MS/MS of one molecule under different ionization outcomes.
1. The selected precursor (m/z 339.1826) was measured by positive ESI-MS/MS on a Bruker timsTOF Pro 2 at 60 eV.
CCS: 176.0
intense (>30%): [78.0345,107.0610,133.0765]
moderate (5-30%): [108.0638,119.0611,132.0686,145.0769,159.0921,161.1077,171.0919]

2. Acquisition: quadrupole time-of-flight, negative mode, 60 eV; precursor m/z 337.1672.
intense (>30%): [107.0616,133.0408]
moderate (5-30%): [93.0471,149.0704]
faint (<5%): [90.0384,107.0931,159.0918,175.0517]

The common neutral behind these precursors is 338.1753 from 339.1826 as [M+H]+, 338.1745 from 337.1672 as [M-H]-.
- what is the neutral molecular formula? C19H22N4O2
- Peak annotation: from the [M-H]- precursor, 149.0704 C8H9N2O-, 133.0408 C7H5N2O-, 107.0616 C6H7N2-, 93.0471 C5H5N2-
- Name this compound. N-(3-acetamidophenyl)-1-(pyridin-2-yl)piperidine-4-carboxamide
- Structure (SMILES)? c1ccc(NC(=O)C2CCN(c3ccccn3)CC2)cc1NC(C)=O
